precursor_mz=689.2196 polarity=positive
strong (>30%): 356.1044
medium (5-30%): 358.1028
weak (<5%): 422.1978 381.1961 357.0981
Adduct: [2M+Na]+
Neutral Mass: 333.1147
Formula: C16H19N3O3S
Instrument: Bruker timsTOF Pro 2
Collision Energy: 20/40/60 eV combined
Ccs: 250.1
